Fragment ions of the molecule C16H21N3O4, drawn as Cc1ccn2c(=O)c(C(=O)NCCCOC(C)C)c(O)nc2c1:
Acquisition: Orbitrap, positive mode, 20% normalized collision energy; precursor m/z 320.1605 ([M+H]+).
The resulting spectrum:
S (above 30% of base peak):
203.0454,221.0560,320.1609
M (5-30%):
118.1226,260.1033
W (below 5%):
278.1141
